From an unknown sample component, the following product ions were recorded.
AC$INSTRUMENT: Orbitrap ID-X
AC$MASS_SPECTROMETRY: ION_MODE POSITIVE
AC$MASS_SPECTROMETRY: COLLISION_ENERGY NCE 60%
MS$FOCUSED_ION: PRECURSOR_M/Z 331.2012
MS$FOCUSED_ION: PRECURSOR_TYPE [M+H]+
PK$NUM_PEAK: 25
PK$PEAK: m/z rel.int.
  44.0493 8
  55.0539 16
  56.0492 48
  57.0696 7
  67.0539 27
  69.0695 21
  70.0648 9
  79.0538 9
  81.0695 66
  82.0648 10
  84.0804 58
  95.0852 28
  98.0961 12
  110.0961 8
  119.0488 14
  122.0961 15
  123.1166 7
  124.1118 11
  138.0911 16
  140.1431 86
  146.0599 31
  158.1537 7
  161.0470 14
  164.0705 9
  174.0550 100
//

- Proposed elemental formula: C19H26N2O3
- Output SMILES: c12cc(OC)ccc1[nH]c(C(=O)N1CCC(CC(C)(C)O)CC1)c2
